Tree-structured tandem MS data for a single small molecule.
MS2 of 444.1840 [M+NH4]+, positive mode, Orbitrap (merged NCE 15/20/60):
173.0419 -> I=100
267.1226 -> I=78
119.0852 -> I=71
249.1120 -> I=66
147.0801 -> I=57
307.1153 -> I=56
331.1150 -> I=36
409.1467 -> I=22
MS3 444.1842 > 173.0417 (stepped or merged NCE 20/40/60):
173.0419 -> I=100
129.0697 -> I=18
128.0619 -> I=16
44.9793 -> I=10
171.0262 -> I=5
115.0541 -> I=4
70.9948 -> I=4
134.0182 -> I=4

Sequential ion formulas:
C24H30NO5S+ -(C13H21NO5)-> C11H9S+
Formula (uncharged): C24H26O5S
Tentative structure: Cc1ccc(C2OC(CO)C(O)C(O)C2O)cc1Cc1ccc(-c2ccccc2)s1
